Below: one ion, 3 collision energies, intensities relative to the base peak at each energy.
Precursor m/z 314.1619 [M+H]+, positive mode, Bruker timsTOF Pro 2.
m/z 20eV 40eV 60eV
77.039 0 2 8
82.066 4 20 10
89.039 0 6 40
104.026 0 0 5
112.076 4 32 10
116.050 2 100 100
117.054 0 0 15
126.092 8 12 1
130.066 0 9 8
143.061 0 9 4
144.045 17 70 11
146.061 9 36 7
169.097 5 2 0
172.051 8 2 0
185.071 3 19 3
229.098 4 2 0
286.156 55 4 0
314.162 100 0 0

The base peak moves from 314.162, C16H20N5O2+, at the lowest energy to 116.050, C8H6N+, at the highest.
{"fragments": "146.061 C9H8NO+; 144.045 C9H6NO+; 126.092 C7H12NO+; 116.050 C8H6N+; 112.076 C6H10NO+; 89.039 C7H5+; 82.066 C5H8N+", "formula": "C16H19N5O2", "smiles": "CN1CCOC2CN(C(=O)c3ccccc3-n3ccnn3)CC21", "name": "1-{2-[(4aS,7aR)-4-methyl-octahydropyrrolo[3,4-b][1,4]oxazine-6-carbonyl]phenyl}-1H-1,2,3-triazole"}
